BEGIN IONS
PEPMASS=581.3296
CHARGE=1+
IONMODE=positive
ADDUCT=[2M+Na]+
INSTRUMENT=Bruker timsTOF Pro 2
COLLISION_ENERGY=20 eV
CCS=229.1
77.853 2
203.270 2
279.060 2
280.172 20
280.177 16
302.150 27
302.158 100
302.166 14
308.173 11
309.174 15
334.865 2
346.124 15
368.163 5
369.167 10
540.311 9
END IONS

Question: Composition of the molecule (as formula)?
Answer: C13H21N5O2
Question: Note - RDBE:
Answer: 6
